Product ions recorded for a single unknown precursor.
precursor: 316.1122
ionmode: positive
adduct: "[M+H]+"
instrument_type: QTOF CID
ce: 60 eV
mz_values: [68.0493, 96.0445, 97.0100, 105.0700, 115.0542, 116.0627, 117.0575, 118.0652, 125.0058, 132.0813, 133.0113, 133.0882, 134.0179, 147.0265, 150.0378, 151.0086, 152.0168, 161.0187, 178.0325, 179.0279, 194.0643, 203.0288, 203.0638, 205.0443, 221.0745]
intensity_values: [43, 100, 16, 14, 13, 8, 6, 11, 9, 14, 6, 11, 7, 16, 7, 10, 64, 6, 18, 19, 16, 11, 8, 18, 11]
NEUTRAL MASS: 315.1041
PRECURSOR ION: C16H18N3O2S+
FRAGMENTS: 179.0279 C8H7N2OS+, 96.0445 C5H6NO+, 68.0493 C4H6N+
FORMULA: C16H17N3O2S
RDBE: 10
GROUPS: thiophene, pyrimidine
SMILES: Cc1cc(Cn2cnc3sc4c(c3c2=O)CCC(C)C4)on1
